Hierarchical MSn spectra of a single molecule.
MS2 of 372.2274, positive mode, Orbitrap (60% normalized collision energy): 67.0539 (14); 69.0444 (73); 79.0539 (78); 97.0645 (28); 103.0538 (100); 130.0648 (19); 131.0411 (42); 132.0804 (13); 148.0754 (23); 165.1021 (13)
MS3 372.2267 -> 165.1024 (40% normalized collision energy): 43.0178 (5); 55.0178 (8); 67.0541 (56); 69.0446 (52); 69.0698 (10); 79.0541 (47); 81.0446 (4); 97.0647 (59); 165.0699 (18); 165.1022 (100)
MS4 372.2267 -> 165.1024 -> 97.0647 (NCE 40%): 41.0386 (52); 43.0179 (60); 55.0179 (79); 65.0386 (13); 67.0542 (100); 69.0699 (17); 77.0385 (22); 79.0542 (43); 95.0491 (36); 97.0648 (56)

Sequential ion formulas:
C21H30N3O3+ -(C12H17NO2)-> C9H13N2O+ -(C3H4N2)-> C6H9O+
1. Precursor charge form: [M+H]+
2. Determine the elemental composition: C21H29N3O3
3. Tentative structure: CC(C)OCc1ccccc1CC(=O)NC1CC(Cn2cccn2)CC1O
